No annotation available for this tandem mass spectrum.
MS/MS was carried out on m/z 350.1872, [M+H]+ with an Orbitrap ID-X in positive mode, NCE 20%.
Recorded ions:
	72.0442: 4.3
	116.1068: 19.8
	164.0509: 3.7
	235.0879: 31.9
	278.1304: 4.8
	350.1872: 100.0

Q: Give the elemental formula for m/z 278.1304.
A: C14H17FN3O2+
Q: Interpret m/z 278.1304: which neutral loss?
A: C4H8O
Q: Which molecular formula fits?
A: C18H24FN3O3
Q: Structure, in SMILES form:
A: CC1(C)CN(CCNC(=O)C2CC(=O)Nc3cc(F)ccc32)CCO1
